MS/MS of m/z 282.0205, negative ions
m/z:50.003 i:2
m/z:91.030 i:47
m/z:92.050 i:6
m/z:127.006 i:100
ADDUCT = [M+Cl]-
NEUTRAL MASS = 247.0512
CANDIDATE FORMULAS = C11H10N3O2P (+0.1 ppm), C12H10ClN3O (-0.6 ppm), C7H10ClF4N3 (+4.7 ppm); 11 CHNOPSFCl formulas within 5 ppm
FORMULA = C12H10ClN3O
FRAGMENTS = 127.006 C5H4ClN2-; 92.050 C6H6N-; 91.030 C5H3N2-
CLASS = Halopyridines
SMILES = n1ccc(NC(=O)Nc2ccccc2)cc1Cl
NAME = Forchlorfenuron
INSTRUMENT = Orbitrap ID-X
COLLISION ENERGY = NCE 60%
